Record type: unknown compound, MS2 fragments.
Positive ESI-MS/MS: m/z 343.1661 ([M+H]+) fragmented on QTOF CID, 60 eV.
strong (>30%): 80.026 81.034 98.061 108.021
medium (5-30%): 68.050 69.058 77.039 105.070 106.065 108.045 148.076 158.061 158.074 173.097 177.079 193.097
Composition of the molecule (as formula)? C19H22N2O4
Compound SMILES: Cc1ccc(OCc2ccc(C(=O)N3CCC(C(N)=O)C3)o2)c(C)c1
